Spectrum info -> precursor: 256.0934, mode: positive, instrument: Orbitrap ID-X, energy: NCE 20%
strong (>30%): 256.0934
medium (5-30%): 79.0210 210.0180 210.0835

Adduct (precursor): [M+Na]+
Candidate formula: C13H15NO3
Structure, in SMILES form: Cc1ccc(C(=O)O)cc1NC(=O)C1CCC1
Molecule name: 3-[(cyclobutylcarbonyl)amino]-4-methylbenzoic acid
